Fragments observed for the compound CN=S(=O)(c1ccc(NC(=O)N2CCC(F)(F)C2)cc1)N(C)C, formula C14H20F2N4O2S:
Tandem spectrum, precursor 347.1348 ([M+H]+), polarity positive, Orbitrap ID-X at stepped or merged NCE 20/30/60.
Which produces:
MAJOR (>30%): m/z 134.0415 / 147.0556 / 195.0223 / 240.0801 / 254.1099 / 347.1342
MODERATE (5-30%): m/z 114.0353 / 302.0769
